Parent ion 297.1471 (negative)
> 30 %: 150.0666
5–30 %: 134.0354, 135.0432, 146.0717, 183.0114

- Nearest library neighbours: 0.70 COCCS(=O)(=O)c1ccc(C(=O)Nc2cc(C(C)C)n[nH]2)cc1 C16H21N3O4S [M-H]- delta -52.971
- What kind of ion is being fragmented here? [M-H]-
- Chemical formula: C15H18N6O
- Annotated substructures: amide; pyridine; pyrazole
- Assigned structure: Cc1nn(C)c2ncc(C(=O)Nc3cc(C(C)C)[nH]n3)cc12
- Instrument: Orbitrap ID-X
- Collision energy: 60% (normalized)
